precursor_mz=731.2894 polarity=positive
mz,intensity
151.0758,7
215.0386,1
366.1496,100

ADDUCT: [2M+H]+
FORMULA: C17H23N3O4S
INSTRUMENT: Bruker timsTOF Pro 2
COLLISION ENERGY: 60 eV
CCS: 269.9
